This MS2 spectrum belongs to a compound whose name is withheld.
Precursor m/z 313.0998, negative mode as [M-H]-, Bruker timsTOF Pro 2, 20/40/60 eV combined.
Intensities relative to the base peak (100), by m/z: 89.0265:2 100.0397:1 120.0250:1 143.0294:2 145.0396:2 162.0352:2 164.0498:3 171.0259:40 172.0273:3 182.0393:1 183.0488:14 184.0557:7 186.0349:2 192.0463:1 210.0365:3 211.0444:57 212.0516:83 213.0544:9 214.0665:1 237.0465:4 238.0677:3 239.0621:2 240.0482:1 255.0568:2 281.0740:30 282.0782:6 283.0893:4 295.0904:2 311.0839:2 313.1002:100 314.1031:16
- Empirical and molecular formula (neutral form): C17H15FN2O3
- Connectivity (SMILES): CC(CO)NC(=O)c1ccc2noc(-c3ccc(F)cc3)c2c1
- Give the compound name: 3-(4-fluorophenyl)-N-[(2S)-1-hydroxypropan-2-yl]-2,1-benzoxazole-5-carboxamide
